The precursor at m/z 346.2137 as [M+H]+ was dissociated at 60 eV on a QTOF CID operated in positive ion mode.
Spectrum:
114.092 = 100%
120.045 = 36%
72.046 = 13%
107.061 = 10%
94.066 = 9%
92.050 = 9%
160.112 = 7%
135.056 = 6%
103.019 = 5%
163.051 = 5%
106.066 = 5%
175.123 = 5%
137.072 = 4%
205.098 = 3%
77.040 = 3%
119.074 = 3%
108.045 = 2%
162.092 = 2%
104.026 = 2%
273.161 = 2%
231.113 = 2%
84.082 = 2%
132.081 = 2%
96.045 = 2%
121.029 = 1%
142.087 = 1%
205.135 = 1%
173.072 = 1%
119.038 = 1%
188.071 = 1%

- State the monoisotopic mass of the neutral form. 345.2052
- Deduce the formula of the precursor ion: C19H28N3O3+
- Key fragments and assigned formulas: 120.045 C7H6NO+, 114.092 C6H12NO+, 72.046 C3H6NO+
- Peak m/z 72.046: C3H6NO+
- Which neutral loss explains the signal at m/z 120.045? C12H22N2O2
- Top-ranked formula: C19H27N3O3
- Unsaturation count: 8
- Which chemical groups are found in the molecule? amide, benzene ring
- Structure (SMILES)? C1CCC(NC(=O)c2ccc(NC(=O)CCCC(=O)NCC)cc2)C1
